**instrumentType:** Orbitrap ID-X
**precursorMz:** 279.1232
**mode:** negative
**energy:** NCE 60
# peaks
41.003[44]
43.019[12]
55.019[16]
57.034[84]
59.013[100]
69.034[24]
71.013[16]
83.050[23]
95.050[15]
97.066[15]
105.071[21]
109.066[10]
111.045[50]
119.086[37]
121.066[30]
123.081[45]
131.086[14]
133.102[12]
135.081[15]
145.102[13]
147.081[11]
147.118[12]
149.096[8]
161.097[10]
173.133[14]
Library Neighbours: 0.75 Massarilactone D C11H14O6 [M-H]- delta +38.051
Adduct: [M-H]-
Neutral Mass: 280.1311
Formula: C15H20O5
Fragments: 123.081 C8H11O-; 111.045 C6H7O2-; 59.013 C2H3O2-; 57.034 C3H5O-; 41.003 C2HO-
Rdbe: 6
